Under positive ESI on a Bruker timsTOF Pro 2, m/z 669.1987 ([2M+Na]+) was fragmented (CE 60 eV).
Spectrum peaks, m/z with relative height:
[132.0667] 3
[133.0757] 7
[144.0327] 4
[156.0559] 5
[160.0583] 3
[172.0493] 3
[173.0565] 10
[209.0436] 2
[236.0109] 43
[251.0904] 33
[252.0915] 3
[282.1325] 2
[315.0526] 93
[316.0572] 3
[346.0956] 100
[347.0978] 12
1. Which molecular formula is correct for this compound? C13H17N5O3S
2. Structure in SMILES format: CC(C)n1cnc(S(=O)(=O)Nc2ncccc2C(=O)NC)c1
3. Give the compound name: N-methyl-2-[1-(propan-2-yl)-1H-imidazole-4-sulfonamido]pyridine-3-carboxamide
